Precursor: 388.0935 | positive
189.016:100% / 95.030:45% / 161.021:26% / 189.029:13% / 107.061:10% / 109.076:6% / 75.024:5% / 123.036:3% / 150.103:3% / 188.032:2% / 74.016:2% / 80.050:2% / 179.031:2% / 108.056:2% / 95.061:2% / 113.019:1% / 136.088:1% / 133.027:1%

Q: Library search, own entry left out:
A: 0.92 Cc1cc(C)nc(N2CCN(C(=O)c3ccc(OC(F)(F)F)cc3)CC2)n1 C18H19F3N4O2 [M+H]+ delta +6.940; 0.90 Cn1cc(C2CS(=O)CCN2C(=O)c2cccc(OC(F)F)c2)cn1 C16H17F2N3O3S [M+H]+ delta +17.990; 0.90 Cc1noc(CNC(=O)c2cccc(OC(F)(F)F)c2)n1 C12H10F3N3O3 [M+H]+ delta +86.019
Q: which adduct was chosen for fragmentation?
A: [M+H]+
Q: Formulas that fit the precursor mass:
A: C16H16F3N3O3S (-0.6 ppm), C10H15F6N3O6 (-0.7 ppm), C10H19Cl2F4N5O2 (+2.7 ppm), C15H14N7O4P (+4.5 ppm); 170 CHNOPSFCl formulas within 10 ppm
Q: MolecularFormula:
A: C16H16F3N3O3S
Q: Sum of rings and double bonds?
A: 9
Q: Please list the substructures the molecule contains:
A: amide, benzene ring, pyrazole, trifluoromethyl
Q: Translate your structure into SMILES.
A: Cn1cc(C2CS(=O)CCN2C(=O)c2ccc(OC(F)(F)F)cc2)cn1
Q: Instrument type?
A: Bruker timsTOF Pro 2
Q: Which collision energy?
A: 60 eV
Q: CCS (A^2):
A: 193.8
